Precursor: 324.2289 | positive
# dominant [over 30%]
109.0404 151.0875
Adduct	[M+H]+
Formula	C17H29N3O3
Fragments	151.0875 C8H11N2O+, 109.0404 C5H5N2O+
Groups	amide; alcohol; pyrazole
Smiles	Cc1cc(C(=O)NCC(C)(C)C2(O)CCOCC2)nn1C(C)C
Instrument	Bruker timsTOF Pro 2
Collision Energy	40 eV
Ccs	183.5
